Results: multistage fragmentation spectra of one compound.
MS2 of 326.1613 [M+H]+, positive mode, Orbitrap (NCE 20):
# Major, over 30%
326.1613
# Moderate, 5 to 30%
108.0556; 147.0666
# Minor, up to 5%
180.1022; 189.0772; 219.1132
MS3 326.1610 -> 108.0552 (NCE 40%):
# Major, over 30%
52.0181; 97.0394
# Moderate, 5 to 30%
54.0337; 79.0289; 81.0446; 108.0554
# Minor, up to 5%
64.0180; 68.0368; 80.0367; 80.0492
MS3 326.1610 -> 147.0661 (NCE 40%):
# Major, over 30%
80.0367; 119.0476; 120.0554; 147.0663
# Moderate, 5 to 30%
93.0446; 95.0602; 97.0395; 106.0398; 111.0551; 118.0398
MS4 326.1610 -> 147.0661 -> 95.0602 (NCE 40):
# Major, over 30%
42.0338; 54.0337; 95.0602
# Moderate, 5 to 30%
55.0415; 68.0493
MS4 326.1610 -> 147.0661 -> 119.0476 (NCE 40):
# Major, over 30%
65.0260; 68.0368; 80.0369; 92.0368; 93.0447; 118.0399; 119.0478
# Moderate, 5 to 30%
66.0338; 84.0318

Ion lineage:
C17H20N5O2+ -(C10H13NO2)-> C7H7N4+ -(C2N2)-> C5H7N2+
C17H20N5O2+ -(C10H13NO2)-> C7H7N4+ -(CH2N)-> C6H5N3+
Suggest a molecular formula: C17H19N5O2. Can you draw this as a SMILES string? COc1ccc(NC(=O)CCNc2cnc3cnccn23)c(C)c1. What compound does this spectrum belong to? 3-({IMIDAZO[1,2-A]PYRAZIN-3-YL}AMINO)-N-(4-METHOXY-2-METHYLPHENYL)PROPANAMIDE.
